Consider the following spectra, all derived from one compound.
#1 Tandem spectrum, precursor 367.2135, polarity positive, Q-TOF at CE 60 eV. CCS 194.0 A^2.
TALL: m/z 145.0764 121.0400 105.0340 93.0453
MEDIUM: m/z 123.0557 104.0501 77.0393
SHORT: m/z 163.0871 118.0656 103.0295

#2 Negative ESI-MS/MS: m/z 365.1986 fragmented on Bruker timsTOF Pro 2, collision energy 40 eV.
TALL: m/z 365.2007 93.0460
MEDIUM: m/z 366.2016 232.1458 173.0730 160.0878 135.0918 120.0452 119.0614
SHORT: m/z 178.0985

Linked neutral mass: 366.2062 from 367.2135 as [M+H]+; 366.2059 from 365.1986 as [M-H]-
Formula	C21H26N4O2
Fragments	from the [M-H]- precursor, 232.1458 C13H18N3O-; 160.0878 C9H10N3-; 135.0918 C8H11N2-; 119.0614 C7H7N2-; 93.0460 C5H5N2-
Smiles	n1cccc(C(=O)NC2CCN(C(=O)c3ccccc3)CC2)c1NC(C)C
Name	N-(1-benzoylpiperidin-4-yl)-2-[(propan-2-yl)amino]pyridine-3-carboxamide
